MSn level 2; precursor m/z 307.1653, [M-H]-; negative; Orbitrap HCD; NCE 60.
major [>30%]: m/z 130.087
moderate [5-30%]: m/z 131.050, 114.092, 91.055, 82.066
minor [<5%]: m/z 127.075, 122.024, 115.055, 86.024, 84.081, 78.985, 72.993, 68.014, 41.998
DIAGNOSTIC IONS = 41.998 = cyanate
FORMULA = C16H24N2O4
CLASS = Hybrid peptides
NP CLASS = Amino acids and Peptides > Small peptides
GROUPS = carboxylic acid, amide, alcohol, primary amine, benzene ring
NAME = Bestatin
SMILES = CC(C)CC(NC(=O)C(O)C(N)Cc1ccccc1)C(=O)O
